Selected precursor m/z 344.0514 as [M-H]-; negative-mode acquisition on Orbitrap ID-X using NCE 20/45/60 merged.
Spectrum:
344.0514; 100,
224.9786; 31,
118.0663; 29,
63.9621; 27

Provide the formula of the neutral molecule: C18H16ClNO2S
Assigned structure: c1cccc2c(S(=O)(=O)NC(C)c3ccccc3)ccc(Cl)c12
